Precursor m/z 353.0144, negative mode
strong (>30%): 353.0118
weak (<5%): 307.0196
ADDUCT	[M-H]-
FORMULA	C13H5F3N4O5
SMILES	[O-][N+](=O)c1cccc(-c2[nH]c(=O)c(C#N)c(C(F)(F)F)c2[N+](=O)[O-])c1
NAME	SynuClean-D
INSTRUMENT	Orbitrap ID-X
COLLISION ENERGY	20% (normalized)
